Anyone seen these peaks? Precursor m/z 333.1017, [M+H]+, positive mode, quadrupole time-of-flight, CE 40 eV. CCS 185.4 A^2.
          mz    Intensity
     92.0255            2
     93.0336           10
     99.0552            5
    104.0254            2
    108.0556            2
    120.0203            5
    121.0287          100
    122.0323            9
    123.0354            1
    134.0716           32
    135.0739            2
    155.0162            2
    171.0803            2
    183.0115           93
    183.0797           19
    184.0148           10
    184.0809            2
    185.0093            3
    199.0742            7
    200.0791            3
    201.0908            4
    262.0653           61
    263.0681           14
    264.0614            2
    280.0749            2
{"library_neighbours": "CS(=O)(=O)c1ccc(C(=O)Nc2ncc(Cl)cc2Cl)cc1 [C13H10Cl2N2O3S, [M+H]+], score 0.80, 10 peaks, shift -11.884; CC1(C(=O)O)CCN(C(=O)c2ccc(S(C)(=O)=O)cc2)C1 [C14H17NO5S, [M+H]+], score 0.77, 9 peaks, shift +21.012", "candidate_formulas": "C15H16N4O3S (+0.3 ppm), C11H19ClF2N2O5 (-1.9 ppm), C12H22F2O4S2 (+5.0 ppm), C20H13FN2O2 (-5.1 ppm), C13H18F5O2P (-6.1 ppm); 77 CHNOPSFCl formulas within 10 ppm", "formula": "C15H16N4O3S", "fragments": "262.0653 C12H12N3O2S+, 183.0115 C8H7O3S+, 134.0716 C7H8N3+, 120.0203 C5H2N3O+", "smiles": "Cc1cc(NC(=O)c2ccc(S(C)(=O)=O)cc2)n(CCC#N)n1"}
